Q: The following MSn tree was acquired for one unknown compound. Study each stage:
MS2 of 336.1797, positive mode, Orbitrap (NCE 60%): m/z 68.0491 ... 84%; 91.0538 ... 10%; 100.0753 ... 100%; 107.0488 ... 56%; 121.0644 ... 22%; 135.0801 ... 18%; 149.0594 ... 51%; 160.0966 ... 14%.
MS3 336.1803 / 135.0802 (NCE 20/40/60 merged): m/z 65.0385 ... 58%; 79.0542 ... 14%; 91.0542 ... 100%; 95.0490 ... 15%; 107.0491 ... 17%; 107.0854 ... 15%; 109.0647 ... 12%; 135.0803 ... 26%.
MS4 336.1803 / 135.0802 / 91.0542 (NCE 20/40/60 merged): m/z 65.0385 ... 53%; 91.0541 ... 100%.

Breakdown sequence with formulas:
C18H26NO5+, minus C9H15NO4 gives C9H11O+, minus C2H4O gives C7H7+
Selected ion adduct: [M+H]+. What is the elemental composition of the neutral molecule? C18H25NO5. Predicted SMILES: c1ccc(CCC(=O)N2CC(OC)CC2C(=O)OC)c(OCC)c1.
